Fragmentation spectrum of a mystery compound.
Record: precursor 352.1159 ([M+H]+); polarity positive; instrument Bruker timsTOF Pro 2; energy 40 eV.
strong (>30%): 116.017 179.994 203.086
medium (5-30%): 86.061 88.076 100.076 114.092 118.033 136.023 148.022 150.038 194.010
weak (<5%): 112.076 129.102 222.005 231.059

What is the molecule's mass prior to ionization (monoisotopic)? 351.1075. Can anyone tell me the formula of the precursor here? C16H22N3O2S2+. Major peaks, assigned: 179.994 C8H6NS2+; 118.033 C4H8NOS+; 116.017 C4H6NOS+; 100.076 C5H10NO+; 86.061 C4H8NO+. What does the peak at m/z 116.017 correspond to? C4H6NOS+. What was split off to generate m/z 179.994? C8H16N2O2. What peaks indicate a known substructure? 100.076 = methylene-morpholinium. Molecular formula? C16H21N3O2S2. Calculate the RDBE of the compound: 8. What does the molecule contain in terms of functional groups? amide; tertiary amine; thioether; benzene ring; morpholine; thiazole. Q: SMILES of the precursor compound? O=C(CSCc1nc2ccccc2s1)NCCN1CCOCC1.
